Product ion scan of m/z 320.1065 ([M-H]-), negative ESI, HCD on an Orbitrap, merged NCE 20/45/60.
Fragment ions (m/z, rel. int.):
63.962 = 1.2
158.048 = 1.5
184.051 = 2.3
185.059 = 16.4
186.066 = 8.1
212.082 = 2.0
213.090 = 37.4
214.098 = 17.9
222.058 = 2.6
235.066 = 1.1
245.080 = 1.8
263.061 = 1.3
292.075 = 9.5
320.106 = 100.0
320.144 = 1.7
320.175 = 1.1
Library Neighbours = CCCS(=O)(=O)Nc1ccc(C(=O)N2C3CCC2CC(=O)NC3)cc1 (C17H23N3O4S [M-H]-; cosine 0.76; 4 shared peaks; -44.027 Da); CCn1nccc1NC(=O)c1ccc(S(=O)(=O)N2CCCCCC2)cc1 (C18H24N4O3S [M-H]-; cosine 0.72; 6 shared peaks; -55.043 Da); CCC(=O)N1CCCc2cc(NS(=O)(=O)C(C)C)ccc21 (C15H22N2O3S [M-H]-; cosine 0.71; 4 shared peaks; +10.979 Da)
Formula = C15H19N3O3S
Groups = aniline nitrogen; sulfonamide; benzene ring
Smiles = CCCS(=O)(=O)Nc1cccc(-c2ccc(OCC)nn2)c1
